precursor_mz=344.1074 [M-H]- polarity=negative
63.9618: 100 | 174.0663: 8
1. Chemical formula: C17H19N3O3S
2. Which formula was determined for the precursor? C17H18N3O3S-
3. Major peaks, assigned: 63.9618 O2S-
4. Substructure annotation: sulfonamide, benzene ring, furan, pyrazole
5. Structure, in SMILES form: Cc1cccc(CS(=O)(=O)NCc2ccc(-c3ccnn3C)o2)c1
6. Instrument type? Orbitrap ID-X
7. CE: 60% (normalized)
